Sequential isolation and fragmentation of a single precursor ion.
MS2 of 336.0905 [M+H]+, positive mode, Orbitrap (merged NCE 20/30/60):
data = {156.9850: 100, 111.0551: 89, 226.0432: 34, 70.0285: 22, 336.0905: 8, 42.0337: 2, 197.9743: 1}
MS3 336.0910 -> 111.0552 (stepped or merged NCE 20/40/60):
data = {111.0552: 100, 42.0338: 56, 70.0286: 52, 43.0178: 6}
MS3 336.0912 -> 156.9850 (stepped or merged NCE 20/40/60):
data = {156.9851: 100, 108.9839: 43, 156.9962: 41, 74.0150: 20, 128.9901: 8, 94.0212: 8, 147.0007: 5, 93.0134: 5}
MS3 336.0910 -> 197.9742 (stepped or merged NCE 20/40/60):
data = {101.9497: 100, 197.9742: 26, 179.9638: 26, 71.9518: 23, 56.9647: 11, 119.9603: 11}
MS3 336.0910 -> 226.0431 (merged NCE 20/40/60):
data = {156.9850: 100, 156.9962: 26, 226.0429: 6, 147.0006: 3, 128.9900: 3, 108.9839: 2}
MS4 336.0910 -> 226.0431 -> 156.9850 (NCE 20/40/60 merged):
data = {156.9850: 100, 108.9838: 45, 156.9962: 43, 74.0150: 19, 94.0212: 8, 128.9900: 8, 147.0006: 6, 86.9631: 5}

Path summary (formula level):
C16H16ClFN3O2+ -(C11H9ClFNO)-> C5H7N2O+
C16H16ClFN3O2+ -(C9H13N3O)-> C7H3ClFO+
C16H16ClFN3O2+ -(C5H6N2O)-> C11H10ClFNO+ -(C4H7N)-> C7H3ClFO+
Question: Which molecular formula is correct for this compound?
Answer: C16H15ClFN3O2
Question: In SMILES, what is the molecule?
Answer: Cc1nccc(OC2CCN(C(=O)c3c(F)cccc3Cl)C2)n1
